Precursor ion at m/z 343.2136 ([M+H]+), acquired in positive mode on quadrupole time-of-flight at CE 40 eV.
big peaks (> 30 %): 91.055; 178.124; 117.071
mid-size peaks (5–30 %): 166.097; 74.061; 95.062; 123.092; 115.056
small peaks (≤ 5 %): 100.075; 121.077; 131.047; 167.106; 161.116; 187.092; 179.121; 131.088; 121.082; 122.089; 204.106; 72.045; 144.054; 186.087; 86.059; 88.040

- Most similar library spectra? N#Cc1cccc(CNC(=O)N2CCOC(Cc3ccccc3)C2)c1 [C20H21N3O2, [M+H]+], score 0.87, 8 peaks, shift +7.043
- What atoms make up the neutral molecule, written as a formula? C19H26N4O2
- Is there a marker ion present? 100.075 = methylene-morpholinium, 91.055 = benzyl/tropylium
- Propose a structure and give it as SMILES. Cc1[nH]ncc1CCCNC(=O)N1CCOC(Cc2ccccc2)C1
